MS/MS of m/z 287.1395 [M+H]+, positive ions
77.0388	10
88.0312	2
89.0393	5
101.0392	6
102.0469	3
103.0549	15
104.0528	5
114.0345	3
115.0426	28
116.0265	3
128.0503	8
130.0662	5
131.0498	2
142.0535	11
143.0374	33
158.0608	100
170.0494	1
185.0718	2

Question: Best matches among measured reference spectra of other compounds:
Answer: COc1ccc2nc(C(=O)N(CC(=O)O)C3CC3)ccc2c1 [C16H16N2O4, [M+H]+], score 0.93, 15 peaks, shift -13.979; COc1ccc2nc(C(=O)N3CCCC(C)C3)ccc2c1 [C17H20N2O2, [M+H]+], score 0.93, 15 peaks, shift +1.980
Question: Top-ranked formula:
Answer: C16H18N2O3
Question: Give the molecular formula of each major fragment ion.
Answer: 158.0608 C10H8NO+, 143.0374 C9H5NO+, 142.0535 C9H6N2+, 115.0426 C8H5N+, 77.0388 C6H5+
Question: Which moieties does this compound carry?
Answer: amide, methoxy, benzene ring, pyridine
Question: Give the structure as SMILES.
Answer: COc1ccc2nc(C(=O)NC3(C)CCOC3)ccc2c1
Question: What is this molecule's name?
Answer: 6-methoxy-N-(3-methyloxolan-3-yl)quinoline-2-carboxamide
Question: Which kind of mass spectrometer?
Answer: Bruker timsTOF Pro 2
Question: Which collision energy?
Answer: 60 eV
Question: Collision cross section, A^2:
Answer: 169.7
